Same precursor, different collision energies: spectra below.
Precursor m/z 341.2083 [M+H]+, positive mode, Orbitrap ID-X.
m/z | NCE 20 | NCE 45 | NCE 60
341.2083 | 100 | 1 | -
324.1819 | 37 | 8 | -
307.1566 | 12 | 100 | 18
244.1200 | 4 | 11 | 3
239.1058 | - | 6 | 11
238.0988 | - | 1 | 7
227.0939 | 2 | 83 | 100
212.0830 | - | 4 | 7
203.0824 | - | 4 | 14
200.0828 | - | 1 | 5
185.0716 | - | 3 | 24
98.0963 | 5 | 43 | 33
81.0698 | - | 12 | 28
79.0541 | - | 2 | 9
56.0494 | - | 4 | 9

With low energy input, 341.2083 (C18H25N6O+) is the prominent product ion; with high energy input, 227.0939 (C12H11N4O+) is.
Major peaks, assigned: 324.1819 C18H22N5O+, 307.1566 C18H19N4O+, 244.1200 C12H14N5O+, 239.1058 C12H11N6+, 227.0939 C12H11N4O+, 98.0963 C6H12N+, 81.0698 C6H9+. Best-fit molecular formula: C18H24N6O. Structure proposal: Cc1cccc(Nc2nc(NC3CCCCC3N)ncc2C(N)=O)c1.
